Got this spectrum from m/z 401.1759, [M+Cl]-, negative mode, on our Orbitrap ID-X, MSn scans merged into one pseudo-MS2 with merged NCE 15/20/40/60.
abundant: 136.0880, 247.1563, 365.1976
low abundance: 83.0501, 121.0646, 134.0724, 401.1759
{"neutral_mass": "366.2056", "formula": "C21H26N4O2", "smiles": "c1ccc(CC(=O)N2CCCC(C(=O)Nc3c4c(nn3C)CCC4)C2)cc1"}
